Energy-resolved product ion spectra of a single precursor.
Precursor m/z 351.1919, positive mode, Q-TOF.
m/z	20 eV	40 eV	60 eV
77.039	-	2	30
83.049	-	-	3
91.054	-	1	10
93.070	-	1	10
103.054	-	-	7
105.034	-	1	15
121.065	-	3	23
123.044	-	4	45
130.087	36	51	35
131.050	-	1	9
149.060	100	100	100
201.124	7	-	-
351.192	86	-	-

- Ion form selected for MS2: [M+H]+
- MS2 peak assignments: 149.060 C9H9O2+, 130.087 C6H12NO2+, 123.044 C7H7O2+, 121.065 C8H9O+, 105.034 C7H5O+, 77.039 C6H5+
- Top-ranked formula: C18H26N2O5
- Report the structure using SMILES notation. CCN(Cc1ccc2c(c1)OCCO2)C(=O)CN1CC(O)CC1CO
